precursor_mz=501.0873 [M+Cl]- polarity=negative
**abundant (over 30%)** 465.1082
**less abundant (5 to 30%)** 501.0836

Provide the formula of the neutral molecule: C22H21F3N2O4S. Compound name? Esaxerenone. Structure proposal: Cc1c(C(=O)Nc2ccc(S(C)(=O)=O)cc2)cn(CCO)c1-c1ccccc1C(F)(F)F. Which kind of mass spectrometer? Orbitrap ID-X. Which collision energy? 20% (normalized).
